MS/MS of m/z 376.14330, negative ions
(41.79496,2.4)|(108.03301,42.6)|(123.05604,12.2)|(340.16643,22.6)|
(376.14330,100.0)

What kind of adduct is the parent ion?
[M+Cl]-
Monoisotopic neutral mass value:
341.1739
Composition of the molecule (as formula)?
C19H23N3O3
What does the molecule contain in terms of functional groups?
methoxy, urea, benzene ring, pyridine
Translate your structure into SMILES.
COc1ccc(NC(=O)NC(CC2CCOC2)c2ccccc2)cn1
Instrument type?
Orbitrap ID-X
CE:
stepped or merged NCE 15/20/60
